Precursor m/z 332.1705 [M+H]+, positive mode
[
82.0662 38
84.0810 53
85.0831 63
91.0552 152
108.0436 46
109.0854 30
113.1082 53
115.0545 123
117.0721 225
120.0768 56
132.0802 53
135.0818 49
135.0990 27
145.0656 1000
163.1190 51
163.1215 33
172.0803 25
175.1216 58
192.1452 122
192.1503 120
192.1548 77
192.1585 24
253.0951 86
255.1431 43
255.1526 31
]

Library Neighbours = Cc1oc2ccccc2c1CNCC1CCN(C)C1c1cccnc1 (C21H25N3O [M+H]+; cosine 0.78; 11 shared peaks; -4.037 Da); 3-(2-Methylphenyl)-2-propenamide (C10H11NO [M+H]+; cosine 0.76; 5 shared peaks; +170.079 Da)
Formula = C16H21N5O3
Rdbe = 9
Smiles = CC(=O)NCc1cc(OC2CCN(Cc3noc(C)n3)C2)ccn1
Instrument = Bruker timsTOF Pro 2
Collision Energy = stepped 20/40/60 eV
